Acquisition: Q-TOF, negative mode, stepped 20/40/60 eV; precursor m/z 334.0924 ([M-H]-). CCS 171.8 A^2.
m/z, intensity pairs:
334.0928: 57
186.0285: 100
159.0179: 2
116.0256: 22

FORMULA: C15H12F3N5O
FRAGMENTS: 186.0285 C7H3F3N3-; 116.0256 C6H2N3-
SMILES: N#Cc1ccc(C(F)(F)F)nc1NCCNC(=O)c1cccnc1
